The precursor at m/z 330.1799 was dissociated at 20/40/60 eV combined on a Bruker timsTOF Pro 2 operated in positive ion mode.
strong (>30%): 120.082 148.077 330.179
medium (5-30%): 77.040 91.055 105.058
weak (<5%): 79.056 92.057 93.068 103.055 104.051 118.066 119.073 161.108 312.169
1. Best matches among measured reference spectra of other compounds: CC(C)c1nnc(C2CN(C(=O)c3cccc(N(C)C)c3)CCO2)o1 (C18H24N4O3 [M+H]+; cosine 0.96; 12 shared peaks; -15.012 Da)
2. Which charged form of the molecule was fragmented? [M+H]+
3. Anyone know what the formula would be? C16H22F3N3O
4. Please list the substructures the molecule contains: amide, tertiary amine, aniline nitrogen, benzene ring, pyrrolidine, trifluoromethyl
5. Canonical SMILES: CN(C)c1cccc(C(=O)NCC2CCN(CC(F)(F)F)C2)c1
